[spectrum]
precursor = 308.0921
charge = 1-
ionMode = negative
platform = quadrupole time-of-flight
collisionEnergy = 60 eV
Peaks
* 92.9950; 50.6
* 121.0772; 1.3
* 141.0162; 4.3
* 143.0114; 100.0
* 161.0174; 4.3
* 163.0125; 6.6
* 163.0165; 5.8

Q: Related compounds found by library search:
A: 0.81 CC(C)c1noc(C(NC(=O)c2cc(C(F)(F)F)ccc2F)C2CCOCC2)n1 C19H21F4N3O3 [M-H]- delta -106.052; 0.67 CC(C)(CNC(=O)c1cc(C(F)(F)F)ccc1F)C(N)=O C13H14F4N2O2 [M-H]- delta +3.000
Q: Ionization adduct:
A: [M-H]-
Q: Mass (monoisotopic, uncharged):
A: 309.0988
Q: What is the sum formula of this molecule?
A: C13H15F4NO3
Q: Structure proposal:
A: CCC(CO)(CO)NC(=O)c1cc(C(F)(F)F)ccc1F
